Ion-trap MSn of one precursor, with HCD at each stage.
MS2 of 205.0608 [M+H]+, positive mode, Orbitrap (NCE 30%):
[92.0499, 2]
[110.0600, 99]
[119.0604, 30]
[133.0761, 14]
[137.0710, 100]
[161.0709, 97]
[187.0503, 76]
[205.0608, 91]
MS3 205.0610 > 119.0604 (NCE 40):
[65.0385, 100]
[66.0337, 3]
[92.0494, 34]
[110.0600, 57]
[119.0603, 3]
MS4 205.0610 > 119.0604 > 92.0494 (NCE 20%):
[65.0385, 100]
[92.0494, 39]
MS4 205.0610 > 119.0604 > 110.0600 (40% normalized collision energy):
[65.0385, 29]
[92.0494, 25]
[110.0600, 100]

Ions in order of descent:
C10H9N2O3+ -(C3H2O3)-> C7H7N2+ -(CHN)-> C6H6N+
{"formula": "C10H8N2O3", "smiles": "Cc1ccn2c(=O)c(C(=O)O)cnc2c1", "name": "8-methyl-4-oxo-4H-pyrido[1,2-a]pyrimidine-3-carboxylic acid"}
